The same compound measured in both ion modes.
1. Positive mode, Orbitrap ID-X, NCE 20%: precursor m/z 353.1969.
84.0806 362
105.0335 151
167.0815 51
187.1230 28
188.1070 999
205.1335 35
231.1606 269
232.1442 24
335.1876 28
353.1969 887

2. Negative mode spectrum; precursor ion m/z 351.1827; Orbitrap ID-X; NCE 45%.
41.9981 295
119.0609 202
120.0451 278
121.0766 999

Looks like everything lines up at 352.1896 from 353.1969 as [M+H]+, 352.1900 from 351.1827 as [M-H]- neutral.
Chemical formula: C20H24N4O2
Peak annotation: from the [M+H]+ precursor, 231.1606 C13H19N4+, 205.1335 C12H17N2O+, 188.1070 C12H14NO+, 105.0335 C7H5O+, 84.0806 C5H10N+
Structure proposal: C1C(NC(=O)c2n[nH]c3c2CCCC3)CCCN1C(=O)c1ccccc1
